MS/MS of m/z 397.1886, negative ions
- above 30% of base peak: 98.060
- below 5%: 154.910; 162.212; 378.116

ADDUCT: [M-H]-
CANDIDATE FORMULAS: C21H26N4O4 (+1.2 ppm), C19H31N2O5P (-3.0 ppm), C11H27ClF4N8O (+6.6 ppm), C18H36Cl2N2OS (+8.4 ppm), C18H28ClFN6O (-9.6 ppm); 86 CHNOPSFCl formulas within 10 ppm
FORMULA: C21H26N4O4
FRAGMENTS: 98.060 C5H8NO-
SMILES: COc1cccc(C(=O)NCC(=O)N2CCCCC2c2nnc(C3CCC3)o2)c1
INSTRUMENT: Bruker timsTOF Pro 2
COLLISION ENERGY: 40 eV
CCS: 212.6
